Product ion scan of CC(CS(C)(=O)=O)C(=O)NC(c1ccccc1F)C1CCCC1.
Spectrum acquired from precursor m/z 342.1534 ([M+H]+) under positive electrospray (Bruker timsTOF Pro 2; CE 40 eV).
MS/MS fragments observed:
MINOR	69.0340, 81.0701, 123.0612, 149.0269, 177.1078
INTERMEDIATE	135.0609
DOMINANT	109.0452
Ion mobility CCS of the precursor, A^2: 179.7
